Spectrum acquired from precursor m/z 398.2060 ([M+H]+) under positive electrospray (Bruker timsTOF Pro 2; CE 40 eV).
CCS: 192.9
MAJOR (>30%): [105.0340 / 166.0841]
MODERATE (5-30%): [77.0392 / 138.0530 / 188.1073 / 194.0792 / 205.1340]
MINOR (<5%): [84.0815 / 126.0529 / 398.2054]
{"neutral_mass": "397.1977", "precursor_ion": "C20H27F3N3O2+", "fragments": "205.1340 C12H17N2O+; 188.1073 C12H14NO+; 166.0841 C7H11F3N+; 138.0530 C5H7F3N+; 105.0340 C7H5O+", "diagnostic_ions": "105.0340 = benzoyl; 84.0815 = tetrahydropyridinium (piperidine type)", "formula": "C20H26F3N3O2", "rdbe": "8", "groups": "amide; tertiary amine; benzene ring; piperidine; trifluoromethyl", "smiles": "O=C(NC1CCN(C(=O)c2ccccc2)CC1)C1CCCN(CC(F)(F)F)C1"}
